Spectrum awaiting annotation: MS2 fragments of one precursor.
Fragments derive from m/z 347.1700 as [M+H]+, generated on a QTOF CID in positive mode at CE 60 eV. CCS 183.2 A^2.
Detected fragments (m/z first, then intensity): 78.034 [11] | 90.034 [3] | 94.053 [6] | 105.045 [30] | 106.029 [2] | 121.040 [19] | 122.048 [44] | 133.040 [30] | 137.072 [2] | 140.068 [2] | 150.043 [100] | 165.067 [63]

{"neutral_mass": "346.1617", "precursor_ion": "C15H22F3N4O2+", "fragments": "165.067 C8H9N2O2+; 150.043 C7H6N2O2+; 122.048 C6H6N2O+", "formula": "C15H21F3N4O2", "rdbe": "6", "groups": "methoxy, tertiary amine, urea, pyridine, piperazine, trifluoromethyl", "smiles": "N1(C(=O)Nc2ccc(OC)nc2C)CCN(C(C)C(F)(F)F)CC1"}
